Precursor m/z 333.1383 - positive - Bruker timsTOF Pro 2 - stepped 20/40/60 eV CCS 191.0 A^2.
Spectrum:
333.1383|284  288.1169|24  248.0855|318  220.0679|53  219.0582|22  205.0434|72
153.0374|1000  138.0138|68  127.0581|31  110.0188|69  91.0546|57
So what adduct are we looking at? [M+H]+
Elemental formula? C16H20N4O2S
Library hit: N-{1-[(cyclopropylcarbamoyl)methyl]-1H-pyrazol-4-yl}-5-ethyl-4-methylthiophene-2-carboxamide
Predicted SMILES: CCc1sc(C(=O)Nc2cnn(CC(=O)NC3CC3)c2)cc1C
